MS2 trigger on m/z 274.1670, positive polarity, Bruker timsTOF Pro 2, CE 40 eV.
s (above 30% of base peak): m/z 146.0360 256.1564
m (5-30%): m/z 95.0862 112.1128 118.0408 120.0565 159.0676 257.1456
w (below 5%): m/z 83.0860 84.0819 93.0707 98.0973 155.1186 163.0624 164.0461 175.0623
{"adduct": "[M+H]+", "formula": "C14H19N5O", "smiles": "CC1CCCN(C(=O)c2cn3cccnc3n2)C1CN", "name": "1-(1-{imidazo[1,2-a]pyrimidine-2-carbonyl}-3-methylpiperidin-2-yl)methanamine"}
